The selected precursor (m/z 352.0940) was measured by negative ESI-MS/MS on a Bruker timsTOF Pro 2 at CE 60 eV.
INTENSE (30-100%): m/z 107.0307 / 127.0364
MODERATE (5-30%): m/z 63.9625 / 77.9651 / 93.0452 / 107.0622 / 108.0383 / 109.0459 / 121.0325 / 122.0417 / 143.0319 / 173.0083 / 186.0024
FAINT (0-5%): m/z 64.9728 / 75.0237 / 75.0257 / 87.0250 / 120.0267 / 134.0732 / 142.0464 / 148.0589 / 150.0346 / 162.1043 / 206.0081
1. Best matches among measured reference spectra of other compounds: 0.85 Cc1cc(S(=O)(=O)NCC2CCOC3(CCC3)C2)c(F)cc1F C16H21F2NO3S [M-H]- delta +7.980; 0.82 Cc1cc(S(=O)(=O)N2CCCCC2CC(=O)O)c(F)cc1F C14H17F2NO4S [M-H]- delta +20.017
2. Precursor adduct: [M-H]-
3. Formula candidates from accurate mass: C16H17F2N3O2S (+0.9 ppm), C10H22ClF2N3O4S (+7.1 ppm), C21H17ClFNO (+8.5 ppm); 95 CHNOPSFCl formulas within 10 ppm
4. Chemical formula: C16H17F2N3O2S
5. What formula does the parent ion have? C16H16F2N3O2S-
6. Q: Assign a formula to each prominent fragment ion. 173.0083 C7H6FO2S-; 127.0364 C7H5F2-; 109.0459 C7H6F-; 107.0307 C7H4F-; 93.0452 C5H5N2-; 77.9651 NO2S-; 63.9625 O2S-
7. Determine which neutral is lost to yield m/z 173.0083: C9H10FN3
8. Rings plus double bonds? 9
9. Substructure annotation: sulfonamide, benzene ring, pyridine, pyrrolidine, aryl fluoride
10. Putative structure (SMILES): O=S(=O)(NC1CCN(c2ccccn2)C1)c1cc(C)c(F)cc1F
